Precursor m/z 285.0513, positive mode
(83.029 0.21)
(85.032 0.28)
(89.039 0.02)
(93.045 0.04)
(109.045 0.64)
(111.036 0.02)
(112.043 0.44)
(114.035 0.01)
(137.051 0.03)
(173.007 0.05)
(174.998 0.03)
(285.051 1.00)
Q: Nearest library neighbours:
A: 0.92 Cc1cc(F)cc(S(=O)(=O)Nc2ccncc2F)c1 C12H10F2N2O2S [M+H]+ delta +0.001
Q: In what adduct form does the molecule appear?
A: [M+H]+
Q: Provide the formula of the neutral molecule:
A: C12H10F2N2O2S
Q: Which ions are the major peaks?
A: 173.007 C7H6FO2S+, 109.045 C7H6F+, 93.045 C5H5N2+
Q: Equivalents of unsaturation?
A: 8
Q: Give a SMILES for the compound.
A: Cc1cc(S(=O)(=O)Nc2ccncc2F)ccc1F
Q: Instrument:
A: Bruker timsTOF Pro 2
Q: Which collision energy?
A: stepped 20/40/60 eV
Q: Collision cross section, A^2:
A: 162.6
